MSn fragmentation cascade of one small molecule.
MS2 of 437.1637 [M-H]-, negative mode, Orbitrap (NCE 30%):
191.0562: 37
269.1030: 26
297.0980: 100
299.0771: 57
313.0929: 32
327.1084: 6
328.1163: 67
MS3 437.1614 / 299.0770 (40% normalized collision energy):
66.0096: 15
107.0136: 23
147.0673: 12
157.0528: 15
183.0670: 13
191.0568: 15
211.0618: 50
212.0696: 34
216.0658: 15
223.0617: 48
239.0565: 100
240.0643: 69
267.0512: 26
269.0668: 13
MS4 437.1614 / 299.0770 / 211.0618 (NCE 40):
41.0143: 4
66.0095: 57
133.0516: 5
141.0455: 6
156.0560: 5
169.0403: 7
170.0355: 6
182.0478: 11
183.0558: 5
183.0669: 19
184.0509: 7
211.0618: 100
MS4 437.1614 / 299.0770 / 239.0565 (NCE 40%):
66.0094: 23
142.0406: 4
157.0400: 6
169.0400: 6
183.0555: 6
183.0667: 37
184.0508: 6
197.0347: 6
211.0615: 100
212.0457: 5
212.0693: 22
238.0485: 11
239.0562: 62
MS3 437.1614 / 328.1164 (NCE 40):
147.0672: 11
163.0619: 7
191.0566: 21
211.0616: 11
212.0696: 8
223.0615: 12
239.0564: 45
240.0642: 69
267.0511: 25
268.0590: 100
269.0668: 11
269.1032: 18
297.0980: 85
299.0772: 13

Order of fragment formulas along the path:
C23H22FN4O4-, minus C9H11F gives C14H11N4O4-, minus C3H4O3 gives C11H7N4O-
C23H22FN4O4-, minus C9H11F gives C14H11N4O4-, minus C2H4O2 gives C12H7N4O2-
Q: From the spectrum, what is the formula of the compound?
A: C23H23FN4O4
Q: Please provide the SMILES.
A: CCOc1cc(C2C(C(=O)OC)=C(C)Nc3ncnn32)ccc1OCc1ccccc1F
